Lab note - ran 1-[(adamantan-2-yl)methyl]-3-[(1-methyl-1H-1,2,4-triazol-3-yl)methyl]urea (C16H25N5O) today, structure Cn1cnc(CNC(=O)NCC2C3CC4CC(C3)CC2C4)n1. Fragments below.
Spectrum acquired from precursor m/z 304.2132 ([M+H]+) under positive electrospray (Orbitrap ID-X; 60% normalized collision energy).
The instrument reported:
69.044|13 C3H5N2+, 96.055|25 C4H6N3+, 113.082|21 C4H9N4+, 114.066|100, 149.132|4 C11H17+
